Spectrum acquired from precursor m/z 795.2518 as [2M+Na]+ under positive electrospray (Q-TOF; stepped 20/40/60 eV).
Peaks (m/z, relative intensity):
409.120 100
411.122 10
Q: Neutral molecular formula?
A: C20H22N2O4S
